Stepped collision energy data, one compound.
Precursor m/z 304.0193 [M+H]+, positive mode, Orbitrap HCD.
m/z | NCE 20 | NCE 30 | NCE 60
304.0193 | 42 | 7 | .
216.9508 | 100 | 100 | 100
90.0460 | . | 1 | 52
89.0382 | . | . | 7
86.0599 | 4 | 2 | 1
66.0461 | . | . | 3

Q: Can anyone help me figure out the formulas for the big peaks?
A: 216.9508 C7H6I+, 90.0460 C7H6+
Q: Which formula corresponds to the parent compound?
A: C11H14INO
Q: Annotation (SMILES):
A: Ic1ccc(CN2CCOCC2)cc1
Q: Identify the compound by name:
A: 4-(4-Iodobenzyl)morpholine
